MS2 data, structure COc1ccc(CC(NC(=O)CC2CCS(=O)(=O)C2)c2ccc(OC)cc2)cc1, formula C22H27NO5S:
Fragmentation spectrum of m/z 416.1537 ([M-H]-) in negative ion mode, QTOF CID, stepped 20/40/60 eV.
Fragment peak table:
> 30 %: 280.066 [C13H14NO4S-] / 352.189 [C22H26NO3-] / 416.154 [C22H26NO5S-]
5–30 %: 63.963 [O2S-] / 120.045 / 216.104 [C13H14NO2-]
≤ 5 %: 106.041 [C7H6O-] / 118.029 / 118.033 [C4H8NOS-] / 216.099 / 350.177 [C22H24NO3-]
Ion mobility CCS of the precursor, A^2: 205.7
